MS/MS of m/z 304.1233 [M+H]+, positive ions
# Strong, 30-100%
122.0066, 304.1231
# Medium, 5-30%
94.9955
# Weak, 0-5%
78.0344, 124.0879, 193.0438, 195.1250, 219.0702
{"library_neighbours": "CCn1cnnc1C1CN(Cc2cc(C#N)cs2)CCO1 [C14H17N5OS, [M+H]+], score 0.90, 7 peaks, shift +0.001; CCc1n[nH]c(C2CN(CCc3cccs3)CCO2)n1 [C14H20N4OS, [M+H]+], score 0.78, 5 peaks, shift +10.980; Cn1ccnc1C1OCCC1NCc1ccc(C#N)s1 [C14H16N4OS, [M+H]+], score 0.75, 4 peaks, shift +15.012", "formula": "C14H17N5OS", "smiles": "CCn1cnnc1C1CN(Cc2ccc(C#N)s2)CCO1", "name": "5-{[2-(4-ethyl-4H-1,2,4-triazol-3-yl)morpholin-4-yl]methyl}thiophene-2-carbonitrile", "instrument": "Bruker timsTOF Pro 2", "collision_energy": "stepped 20/40/60 eV", "ccs": "170.8"}
